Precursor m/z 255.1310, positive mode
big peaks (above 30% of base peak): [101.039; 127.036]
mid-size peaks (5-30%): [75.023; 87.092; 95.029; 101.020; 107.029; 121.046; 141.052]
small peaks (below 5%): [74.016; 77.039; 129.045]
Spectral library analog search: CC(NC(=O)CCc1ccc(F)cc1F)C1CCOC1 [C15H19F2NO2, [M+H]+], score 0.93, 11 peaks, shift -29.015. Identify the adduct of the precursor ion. [M+H]+. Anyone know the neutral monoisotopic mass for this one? 254.1231. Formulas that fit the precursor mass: C13H16F2N2O (+2.6 ppm), C12H21ClF2O (-4.6 ppm), C16H15FN2 (+7.1 ppm), C7H19ClN6O2 (-8.2 ppm), C8H19FN4O2S (+9.6 ppm); 15 CHNOPSFCl formulas within 10 ppm. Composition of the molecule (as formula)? C13H16F2N2O. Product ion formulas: 127.036 C7H5F2+; 107.029 C7H4F+; 101.039 C8H5+; 87.092 C4H11N2+; 75.023 C6H3+. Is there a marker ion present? 77.039 = phenyl. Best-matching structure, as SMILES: O=C(CCc1ccc(F)cc1F)N1CCNCC1. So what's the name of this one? 3-(2,4-difluorophenyl)-1-(piperazin-1-yl)propan-1-one. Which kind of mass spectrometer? Bruker timsTOF Pro 2. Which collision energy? 60 eV. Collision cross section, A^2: 154.6.
